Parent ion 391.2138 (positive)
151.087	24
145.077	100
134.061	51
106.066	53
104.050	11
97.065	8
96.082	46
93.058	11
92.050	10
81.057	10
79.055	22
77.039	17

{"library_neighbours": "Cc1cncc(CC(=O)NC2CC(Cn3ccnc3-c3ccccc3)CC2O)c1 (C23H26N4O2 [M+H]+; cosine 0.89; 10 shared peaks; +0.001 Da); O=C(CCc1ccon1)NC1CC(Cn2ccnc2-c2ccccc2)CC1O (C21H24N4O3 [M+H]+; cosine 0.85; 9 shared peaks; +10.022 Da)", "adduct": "[M+H]+", "formula": "C23H26N4O2", "diagnostic_ions": "77.039 = phenyl", "smiles": "O=C(CCc1cccnc1)NC1CC(Cn2ccnc2-c2ccccc2)CC1O", "instrument": "Bruker timsTOF Pro 2", "collision_energy": "60 eV", "ccs": "184.1"}
